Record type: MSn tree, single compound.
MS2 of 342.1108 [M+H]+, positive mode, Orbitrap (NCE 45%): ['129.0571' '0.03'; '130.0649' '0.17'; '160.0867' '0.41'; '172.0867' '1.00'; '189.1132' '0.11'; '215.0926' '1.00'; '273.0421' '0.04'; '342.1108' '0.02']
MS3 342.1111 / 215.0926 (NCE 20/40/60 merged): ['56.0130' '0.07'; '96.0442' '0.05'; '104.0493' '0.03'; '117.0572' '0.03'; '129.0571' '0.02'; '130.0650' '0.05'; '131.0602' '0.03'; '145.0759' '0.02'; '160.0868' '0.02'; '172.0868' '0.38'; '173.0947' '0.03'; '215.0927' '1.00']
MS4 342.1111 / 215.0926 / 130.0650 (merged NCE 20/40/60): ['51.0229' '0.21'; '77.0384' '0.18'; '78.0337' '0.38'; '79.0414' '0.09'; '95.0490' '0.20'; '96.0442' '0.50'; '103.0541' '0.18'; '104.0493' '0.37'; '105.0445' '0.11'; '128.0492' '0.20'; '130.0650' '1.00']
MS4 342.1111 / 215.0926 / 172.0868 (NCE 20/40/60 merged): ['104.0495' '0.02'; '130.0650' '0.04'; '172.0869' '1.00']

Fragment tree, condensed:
C17H17ClN5O+, minus C6H6ClN gives C11H11N4O+, minus CHNO gives C10H10N3+
Deduce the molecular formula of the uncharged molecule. C17H16ClN5O. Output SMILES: N(C(=O)NCc1cc(-c2ccccn2)nn1C)c1ccccc1Cl.
